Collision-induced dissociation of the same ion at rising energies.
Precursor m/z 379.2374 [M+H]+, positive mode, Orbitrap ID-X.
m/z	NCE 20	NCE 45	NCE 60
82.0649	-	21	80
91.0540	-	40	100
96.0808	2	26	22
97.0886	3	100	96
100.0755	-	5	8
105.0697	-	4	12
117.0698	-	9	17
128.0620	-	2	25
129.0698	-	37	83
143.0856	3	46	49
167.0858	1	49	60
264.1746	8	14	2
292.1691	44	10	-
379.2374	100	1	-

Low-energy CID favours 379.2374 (C24H31N2O2+), whereas high-energy CID favours 91.0540 (C7H7+).
Which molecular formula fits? C24H30N2O2
What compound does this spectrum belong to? doxapram
Canonical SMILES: CCN1CC(CCN2CCOCC2)C(c2ccccc2)(c2ccccc2)C1=O
